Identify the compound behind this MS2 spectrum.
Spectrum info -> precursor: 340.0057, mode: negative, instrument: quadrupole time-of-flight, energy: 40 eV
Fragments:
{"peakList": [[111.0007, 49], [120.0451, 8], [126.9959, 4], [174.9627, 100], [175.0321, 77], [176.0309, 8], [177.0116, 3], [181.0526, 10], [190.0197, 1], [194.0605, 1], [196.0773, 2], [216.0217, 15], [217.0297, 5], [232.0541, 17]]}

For [M-H]- the neutral molecule weighs 340.0057 + 1.0073 = 341.0130.
Candidates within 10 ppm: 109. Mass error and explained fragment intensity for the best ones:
C10H13FNO7PS -1.4 ppm, 100%
C14H12ClNO5S +1.5 ppm, 100%
C11H13ClFNO6S -1.9 ppm, 100%
C13H12NO6PS +2.0 ppm, 100%
C12H11N3O5S2 -3.0 ppm, 99%
Fragment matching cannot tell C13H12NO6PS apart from C14H12ClNO5S; the correct formula is C14H12ClNO5S (+1.5 ppm, RDBE 9).
Fragment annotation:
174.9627 C6H4ClO2S-, loss of C8H7NO3
126.9959 C6H4ClO-, loss of C8H7NO4S
120.0451 C7H6NO-, loss of C7H5ClO4S
111.0007 C6H4Cl-, loss of C8H7NO5S
ID: CN(c1cccc(O)c1)S(=O)(=O)c1ccc(C(=O)O)c(Cl)c1  FORMULA: C14H12ClNO5S
